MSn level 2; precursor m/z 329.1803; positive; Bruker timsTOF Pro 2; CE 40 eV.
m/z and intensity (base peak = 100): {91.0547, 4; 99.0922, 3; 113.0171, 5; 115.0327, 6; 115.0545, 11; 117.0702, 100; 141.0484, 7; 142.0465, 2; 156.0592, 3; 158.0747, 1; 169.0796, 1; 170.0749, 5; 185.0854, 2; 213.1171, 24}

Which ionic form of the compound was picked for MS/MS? [M+H]+. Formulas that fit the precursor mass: C16H31Cl2FO (-1.8 ppm), C18H24N4S (+2.6 ppm), C16H26FN2O2P (+4.4 ppm), C20H25ClN2 (+7.3 ppm); 36 CHNOPSFCl formulas within 10 ppm. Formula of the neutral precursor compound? C18H24N4S. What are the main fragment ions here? 213.1171 C9H17N4S+; 117.0702 C9H9+; 115.0545 C9H7+. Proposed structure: C1CC(N2CCCN(c3nc(CC)ns3)CC2)c2ccccc21.
